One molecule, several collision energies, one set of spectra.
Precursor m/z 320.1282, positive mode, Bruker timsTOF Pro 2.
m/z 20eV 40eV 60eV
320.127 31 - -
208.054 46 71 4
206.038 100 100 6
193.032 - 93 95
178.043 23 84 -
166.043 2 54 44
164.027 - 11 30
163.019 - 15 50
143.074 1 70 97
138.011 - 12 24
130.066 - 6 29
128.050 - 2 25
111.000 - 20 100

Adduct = [M+H]+
Fragments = 111.000 C6H4Cl+
Formula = C15H18ClN5O
Smiles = CCc1c(C(=O)N2CCNCC2)nnn1-c1cccc(Cl)c1
